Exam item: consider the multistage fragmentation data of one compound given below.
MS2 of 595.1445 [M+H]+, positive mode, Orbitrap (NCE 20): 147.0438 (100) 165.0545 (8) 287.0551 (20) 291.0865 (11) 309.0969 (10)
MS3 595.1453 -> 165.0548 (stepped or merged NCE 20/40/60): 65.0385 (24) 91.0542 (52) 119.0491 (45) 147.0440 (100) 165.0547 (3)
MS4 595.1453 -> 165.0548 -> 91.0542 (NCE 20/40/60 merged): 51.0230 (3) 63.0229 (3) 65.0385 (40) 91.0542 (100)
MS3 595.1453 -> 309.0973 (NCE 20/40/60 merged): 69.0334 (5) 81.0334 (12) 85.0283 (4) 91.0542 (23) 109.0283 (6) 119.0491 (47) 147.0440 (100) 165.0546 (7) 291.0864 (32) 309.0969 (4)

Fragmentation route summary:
C30H27O13+ -(C21H18O10)-> C9H9O3+ -(C2H2O3)-> C7H7+
C30H27O13+ -(C15H10O6)-> C15H17O7+
formula: C30H26O13
np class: Shikimates and Phenylpropanoids / Flavonoids
name: Tiliroside
smiles: O=C(C=Cc1ccc(O)cc1)OCC1OC(Oc2c(-c3ccc(O)cc3)oc3cc(O)cc(O)c3c2=O)C(O)C(O)C1O
reported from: Quercus ilex, Phlomoides spectabilis, Pteridium aquilinum, among others
